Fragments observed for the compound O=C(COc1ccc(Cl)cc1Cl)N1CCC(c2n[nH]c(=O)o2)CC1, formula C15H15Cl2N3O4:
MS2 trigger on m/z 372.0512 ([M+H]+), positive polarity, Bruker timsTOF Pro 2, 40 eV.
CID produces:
# +++ 30-100%
168.0774 [C7H10N3O2+]; 112.0758 [C6H10NO+]
# ++ 5-30%
182.0926 [C8H12N3O2+]; 174.9721 [C7H5Cl2O+]; 170.0927 [C7H12N3O2+]; 154.0617 [C6H8N3O2+]; 141.0539; 99.0683 [C5H9NO+]; 83.0729 [C5H9N+]; 82.0652 [C5H8N+]
CCS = 187.6
